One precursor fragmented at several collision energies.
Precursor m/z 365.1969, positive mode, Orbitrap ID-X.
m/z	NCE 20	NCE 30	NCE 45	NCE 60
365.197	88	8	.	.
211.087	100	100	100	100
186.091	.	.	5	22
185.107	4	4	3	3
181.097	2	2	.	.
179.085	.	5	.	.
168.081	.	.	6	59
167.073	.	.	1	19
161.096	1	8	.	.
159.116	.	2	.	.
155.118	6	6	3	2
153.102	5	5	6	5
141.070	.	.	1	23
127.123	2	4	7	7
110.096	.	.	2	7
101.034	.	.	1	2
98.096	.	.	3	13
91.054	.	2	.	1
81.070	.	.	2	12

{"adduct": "[M+H]+", "fragments": "211.087 C13H11N2O+, 168.081 C12H10N+, 167.073 C12H9N+, 98.096 C6H12N+, 81.070 C6H9+", "formula": "C21H24N4O2", "smiles": "Cc1nc(NC(=O)N2CC(=O)NC3CCCCC32)ccc1-c1ccccc1"}
